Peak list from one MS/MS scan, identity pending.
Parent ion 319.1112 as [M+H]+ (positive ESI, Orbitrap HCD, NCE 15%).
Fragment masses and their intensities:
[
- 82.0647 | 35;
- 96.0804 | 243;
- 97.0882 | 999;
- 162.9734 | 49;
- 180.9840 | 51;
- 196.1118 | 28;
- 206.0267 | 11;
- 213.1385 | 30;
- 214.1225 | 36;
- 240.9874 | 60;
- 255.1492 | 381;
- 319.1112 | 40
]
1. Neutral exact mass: 318.1038
2. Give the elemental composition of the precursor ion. C16H19N2O3S+
3. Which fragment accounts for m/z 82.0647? C5H8N+
4. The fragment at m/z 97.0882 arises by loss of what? C10H8NO3S
5. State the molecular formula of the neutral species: C16H18N2O3S
6. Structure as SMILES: Cc1nc(S(=O)(=O)N2CCCC3CC32)c(-c2ccccc2)o1
